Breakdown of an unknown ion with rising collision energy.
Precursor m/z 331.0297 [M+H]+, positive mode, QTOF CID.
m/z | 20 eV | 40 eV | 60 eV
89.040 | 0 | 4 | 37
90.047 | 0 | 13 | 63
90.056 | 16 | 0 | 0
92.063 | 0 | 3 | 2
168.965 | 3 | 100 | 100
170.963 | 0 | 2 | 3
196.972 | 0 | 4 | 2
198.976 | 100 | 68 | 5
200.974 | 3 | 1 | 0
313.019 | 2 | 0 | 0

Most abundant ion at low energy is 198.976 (C8H8BrO+); at high energy it is 168.965 (C7H6Br+).
fragments	198.976 C8H8BrO+; 168.965 C7H6Br+; 90.056 C3H8NO2+; 90.047 C7H6+; 89.040 C7H5+
formula	C12H15BrN2O4
smiles	Brc1ccc(CNC(=O)NCCC(=O)O)c(OC)c1
